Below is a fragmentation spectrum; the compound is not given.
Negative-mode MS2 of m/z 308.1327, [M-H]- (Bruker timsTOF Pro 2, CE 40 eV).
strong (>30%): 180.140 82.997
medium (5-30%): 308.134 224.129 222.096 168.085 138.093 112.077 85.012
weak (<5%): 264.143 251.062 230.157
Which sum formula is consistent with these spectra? C16H23NO3S
Best-matching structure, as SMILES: CC(C)CC(NC(=O)C1CCC(C(=O)O)C1)c1cccs1
